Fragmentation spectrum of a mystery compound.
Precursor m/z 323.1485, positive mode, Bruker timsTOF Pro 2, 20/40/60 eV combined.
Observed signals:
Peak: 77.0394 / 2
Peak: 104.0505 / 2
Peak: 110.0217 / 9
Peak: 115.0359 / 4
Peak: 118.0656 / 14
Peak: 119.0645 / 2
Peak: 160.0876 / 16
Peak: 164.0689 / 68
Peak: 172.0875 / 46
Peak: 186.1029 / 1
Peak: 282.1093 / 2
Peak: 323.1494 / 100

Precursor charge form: [M+H]+
State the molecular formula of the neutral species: C16H17F3N4
Structure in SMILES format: Cn1c(CN2CC3CC2(C(F)(F)F)C3)nnc1-c1ccccc1
